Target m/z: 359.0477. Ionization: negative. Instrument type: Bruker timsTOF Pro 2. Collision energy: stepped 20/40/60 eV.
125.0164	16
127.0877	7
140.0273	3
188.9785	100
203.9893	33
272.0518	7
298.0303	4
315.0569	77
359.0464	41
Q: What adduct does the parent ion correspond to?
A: [M-H]-
Q: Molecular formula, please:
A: C14H17ClN2O5S
Q: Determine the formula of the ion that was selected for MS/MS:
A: C14H16ClN2O5S-
Q: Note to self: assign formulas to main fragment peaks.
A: 315.0569 C13H16ClN2O3S-; 298.0303 C13H13ClNO3S-; 272.0518 C12H15ClNO2S-; 203.9893 C7H7ClNO2S-; 188.9785 C7H6ClO2S-; 127.0877 C6H11N2O-; 125.0164 C7H6Cl-
Q: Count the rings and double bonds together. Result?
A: 7
Q: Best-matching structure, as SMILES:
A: Cc1c(C(=O)O)cc(Cl)cc1S(=O)(=O)N1CCC(C(N)=O)CC1
